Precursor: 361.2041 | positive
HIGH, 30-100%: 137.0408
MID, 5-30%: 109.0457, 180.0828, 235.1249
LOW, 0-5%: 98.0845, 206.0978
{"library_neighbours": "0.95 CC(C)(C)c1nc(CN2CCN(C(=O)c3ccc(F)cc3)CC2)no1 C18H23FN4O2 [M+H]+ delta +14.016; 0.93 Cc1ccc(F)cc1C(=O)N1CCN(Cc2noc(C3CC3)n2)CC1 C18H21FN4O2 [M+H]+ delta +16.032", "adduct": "[M+H]+", "formula": "C19H25FN4O2", "groups": "amide, tertiary amine, benzene ring, piperazine, aryl fluoride", "smiles": "Cc1ccc(C(=O)N2CCN(Cc3nc(CC(C)C)no3)CC2)cc1F", "instrument": "Bruker timsTOF Pro 2", "collision_energy": "40 eV", "ccs": "196.2"}
